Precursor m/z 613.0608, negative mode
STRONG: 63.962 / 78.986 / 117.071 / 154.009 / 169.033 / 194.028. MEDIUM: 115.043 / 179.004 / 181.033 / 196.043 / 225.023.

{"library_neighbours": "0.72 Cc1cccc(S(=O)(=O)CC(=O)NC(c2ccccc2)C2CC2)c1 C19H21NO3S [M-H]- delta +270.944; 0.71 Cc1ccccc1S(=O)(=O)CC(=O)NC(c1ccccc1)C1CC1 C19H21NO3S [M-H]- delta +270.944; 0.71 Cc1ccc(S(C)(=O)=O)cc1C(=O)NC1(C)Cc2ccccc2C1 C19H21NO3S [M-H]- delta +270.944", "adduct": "[M-H]-", "neutral_mass": "614.0681", "formula": "C29H24Cl2N2O7S", "fragments": "194.028 C9H8NO2S-, 181.033 C9H9O2S-, 169.033 C8H9O2S-, 78.986 CH3O2S-, 63.962 O2S-", "class": "Amino acids, peptides, and analogues", "name": "Lifitegrast", "smiles": "CS(=O)(=O)c1cccc(CC(NC(=O)c2c(Cl)cc3c(c2Cl)CCN(C(=O)c2ccc4ccoc4c2)C3)C(=O)O)c1", "instrument": "Orbitrap ID-X", "collision_energy": "NCE 60%"}
